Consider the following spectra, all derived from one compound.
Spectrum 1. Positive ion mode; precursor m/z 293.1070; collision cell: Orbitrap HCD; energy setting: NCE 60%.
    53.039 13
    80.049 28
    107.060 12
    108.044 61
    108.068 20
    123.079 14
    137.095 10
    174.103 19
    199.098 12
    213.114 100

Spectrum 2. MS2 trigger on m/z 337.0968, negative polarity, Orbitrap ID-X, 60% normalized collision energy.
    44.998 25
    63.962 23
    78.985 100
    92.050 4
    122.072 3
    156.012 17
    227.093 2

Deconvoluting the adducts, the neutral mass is 292.0997 from 293.1070 as [M+H]+; 292.0986 from 337.0968 as [M+HCOO]-.
Which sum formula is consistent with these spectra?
C13H16N4O2S
Exercise: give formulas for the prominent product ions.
from the [M+HCOO]- precursor, 156.012 C6H6NO2S-; 92.050 C6H6N-; 78.985 CH3O2S-; 63.962 O2S-
Deduced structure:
CCc1cc(NCc2ccc(S(C)(=O)=O)nc2)ncn1
